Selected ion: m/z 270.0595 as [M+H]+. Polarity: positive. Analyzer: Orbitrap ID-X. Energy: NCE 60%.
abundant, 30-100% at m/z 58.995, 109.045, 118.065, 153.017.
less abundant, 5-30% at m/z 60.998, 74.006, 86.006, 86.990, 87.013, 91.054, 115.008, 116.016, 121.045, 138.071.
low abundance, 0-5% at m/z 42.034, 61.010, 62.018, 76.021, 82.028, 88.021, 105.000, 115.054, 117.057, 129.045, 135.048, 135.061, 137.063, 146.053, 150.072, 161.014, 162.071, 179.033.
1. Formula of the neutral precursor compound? C12H12FNO3S
2. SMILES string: O=C(O)C1CSC(Cc2ccccc2F)C(=O)N1
